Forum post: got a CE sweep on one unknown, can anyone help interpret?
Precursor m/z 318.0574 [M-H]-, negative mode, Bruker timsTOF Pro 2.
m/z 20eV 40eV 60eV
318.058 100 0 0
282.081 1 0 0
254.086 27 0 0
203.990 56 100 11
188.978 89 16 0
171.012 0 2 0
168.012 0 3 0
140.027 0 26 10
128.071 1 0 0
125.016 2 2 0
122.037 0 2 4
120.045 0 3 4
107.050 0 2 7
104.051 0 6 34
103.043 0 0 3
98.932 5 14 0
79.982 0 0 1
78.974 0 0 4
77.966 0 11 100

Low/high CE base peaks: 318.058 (C13H17ClNO4S-) / 77.966 (NO2S-).
- Which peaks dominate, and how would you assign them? 254.086 C12H16NO3S-; 203.990 C7H7ClNO2S-; 188.978 C7H6ClO2S-; 77.966 NO2S-
- Assigned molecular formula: C13H18ClNO4S
- Candidate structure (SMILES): CC(C)CC(NS(=O)(=O)c1cccc(C)c1Cl)C(=O)O
